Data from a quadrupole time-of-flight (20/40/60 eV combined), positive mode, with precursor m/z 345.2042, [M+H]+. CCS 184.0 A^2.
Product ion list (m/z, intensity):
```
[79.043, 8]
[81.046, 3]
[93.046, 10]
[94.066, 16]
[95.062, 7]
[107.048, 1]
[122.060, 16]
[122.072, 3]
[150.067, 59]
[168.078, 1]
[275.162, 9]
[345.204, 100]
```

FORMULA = C17H24N6O2
SMILES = CC(C)c1nc(C2CCCN(C(=O)c3ccc(N(C)C)nn3)C2)no1
NAME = N,N-dimethyl-6-{3-[5-(propan-2-yl)-1,2,4-oxadiazol-3-yl]piperidine-1-carbonyl}pyridazin-3-amine
